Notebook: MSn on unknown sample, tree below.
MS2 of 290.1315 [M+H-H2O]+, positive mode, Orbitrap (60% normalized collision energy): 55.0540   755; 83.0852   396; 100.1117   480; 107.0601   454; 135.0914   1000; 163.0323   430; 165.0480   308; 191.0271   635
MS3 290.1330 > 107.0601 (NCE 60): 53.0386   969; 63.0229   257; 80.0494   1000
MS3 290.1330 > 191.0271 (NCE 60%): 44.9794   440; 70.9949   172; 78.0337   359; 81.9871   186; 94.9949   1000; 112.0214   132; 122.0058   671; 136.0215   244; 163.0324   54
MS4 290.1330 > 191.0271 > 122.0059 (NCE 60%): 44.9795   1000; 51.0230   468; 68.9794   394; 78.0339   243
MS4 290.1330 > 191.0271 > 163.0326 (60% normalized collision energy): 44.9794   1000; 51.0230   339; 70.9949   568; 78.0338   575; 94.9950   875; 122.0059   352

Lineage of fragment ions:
C15H20N3OS+ -(C6H13N)-> C9H7N2OS+ -(CO)-> C8H7N2S+
formula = C15H21N3O2S
smiles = Cc1nc(-c2c[nH]c(C(=O)NC(C)(C)C(C)(C)O)c2)cs1
